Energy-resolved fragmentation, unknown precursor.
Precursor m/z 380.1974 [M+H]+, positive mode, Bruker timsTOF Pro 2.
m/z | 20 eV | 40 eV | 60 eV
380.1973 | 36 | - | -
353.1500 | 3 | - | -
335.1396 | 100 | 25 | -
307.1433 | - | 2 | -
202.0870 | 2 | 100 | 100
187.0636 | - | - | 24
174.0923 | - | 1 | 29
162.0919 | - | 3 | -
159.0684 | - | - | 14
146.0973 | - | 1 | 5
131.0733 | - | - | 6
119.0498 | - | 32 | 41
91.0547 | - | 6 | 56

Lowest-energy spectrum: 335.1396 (C20H19N2O3+) on top. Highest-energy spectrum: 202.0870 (C12H12NO2+) on top.
1. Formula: C22H25N3O3
2. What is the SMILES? CCNC(=O)c1cccc(CNC(=O)c2ccc3c(c2)C(C)(C)C(=O)N3C)c1
